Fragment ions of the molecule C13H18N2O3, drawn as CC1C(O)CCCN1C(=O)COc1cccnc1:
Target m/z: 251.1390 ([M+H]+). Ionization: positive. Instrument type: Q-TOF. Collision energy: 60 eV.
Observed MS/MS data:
ProductMz	Intensity
77.0397	599
79.0550	483
80.0503	936
81.0587	675
82.0654	393
84.0817	174
94.0658	619
96.0452	290
96.0819	1000
98.0970	721
99.0811	161
128.1073	130
CCS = 162.0
